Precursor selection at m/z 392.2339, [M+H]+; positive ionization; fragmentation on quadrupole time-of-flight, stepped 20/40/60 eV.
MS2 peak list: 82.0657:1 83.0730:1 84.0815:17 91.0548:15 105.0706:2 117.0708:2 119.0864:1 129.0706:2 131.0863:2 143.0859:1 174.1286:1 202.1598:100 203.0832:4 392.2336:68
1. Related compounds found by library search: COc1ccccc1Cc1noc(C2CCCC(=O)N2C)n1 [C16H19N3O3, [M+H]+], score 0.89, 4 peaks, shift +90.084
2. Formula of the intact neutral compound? C24H29N3O2
3. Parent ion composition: C24H30N3O2+
4. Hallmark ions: 91.0548 = benzyl/tropylium
5. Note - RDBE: 12
6. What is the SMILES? CCC(c1ccccc1)C1CCCN1Cc1nc2cc(C(=O)O)ccc2n1CC
